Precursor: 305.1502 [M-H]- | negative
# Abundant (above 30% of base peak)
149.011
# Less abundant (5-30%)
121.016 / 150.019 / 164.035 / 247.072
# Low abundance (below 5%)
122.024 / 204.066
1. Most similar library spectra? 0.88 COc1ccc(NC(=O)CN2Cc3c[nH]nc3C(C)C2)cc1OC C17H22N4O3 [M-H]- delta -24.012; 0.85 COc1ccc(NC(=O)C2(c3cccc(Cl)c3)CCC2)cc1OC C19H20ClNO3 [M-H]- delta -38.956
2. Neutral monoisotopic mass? 306.1580
3. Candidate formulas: C16H22N2O4 (-1.6 ppm), C11H22F4N2O3 (+2.7 ppm), C16H28ClFS (-3.1 ppm); 12 CHNOPSFCl formulas within 5 ppm
4. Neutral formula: C16H22N2O4
5. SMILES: COc1cc(NC(=O)C2CCCC(=O)N2)ccc1OC(C)C
6. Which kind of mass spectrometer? Orbitrap ID-X
7. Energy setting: NCE 60%
